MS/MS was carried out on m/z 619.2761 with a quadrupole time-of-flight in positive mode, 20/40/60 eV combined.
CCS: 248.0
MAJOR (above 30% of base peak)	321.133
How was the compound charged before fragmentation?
[2M+Na]+
Assigned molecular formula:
C16H18N4O2
Q: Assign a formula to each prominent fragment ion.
321.133 C16H18N4NaO2+
